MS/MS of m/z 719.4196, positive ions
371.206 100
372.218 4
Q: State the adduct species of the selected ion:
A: [2M+Na]+
Q: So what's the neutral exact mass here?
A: 348.2161
Q: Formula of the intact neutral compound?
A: C18H28N4O3
Q: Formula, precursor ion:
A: C36H56N8NaO6+
Q: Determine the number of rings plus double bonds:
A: 7
Q: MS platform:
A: Bruker timsTOF Pro 2
Q: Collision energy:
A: 40 eV
Q: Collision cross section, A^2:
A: 285.4
